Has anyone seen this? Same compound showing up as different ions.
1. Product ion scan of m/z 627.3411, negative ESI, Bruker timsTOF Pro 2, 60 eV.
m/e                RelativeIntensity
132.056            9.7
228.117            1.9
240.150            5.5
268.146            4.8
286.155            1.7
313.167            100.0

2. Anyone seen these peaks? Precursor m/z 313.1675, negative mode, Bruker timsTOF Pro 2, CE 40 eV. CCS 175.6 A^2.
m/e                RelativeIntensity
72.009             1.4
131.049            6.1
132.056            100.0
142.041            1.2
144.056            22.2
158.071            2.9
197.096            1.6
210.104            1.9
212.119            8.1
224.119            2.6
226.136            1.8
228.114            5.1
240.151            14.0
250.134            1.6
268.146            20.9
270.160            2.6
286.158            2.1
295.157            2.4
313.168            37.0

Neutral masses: 314.1742 from 627.3411 as [2M-H]-; 314.1748 from 313.1675 as [M-H]-.
{"formula": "C17H22N4O2", "fragments": "from the [2M-H]- precursor, 313.167 C17H21N4O2-, 268.146 C16H18N3O-, 240.150 C15H18N3-, 132.056 C7H6N3-", "smiles": "NC(=O)C1CCC(C2CCN(c3nc4ccccc4[nH]3)CC2)O1"}
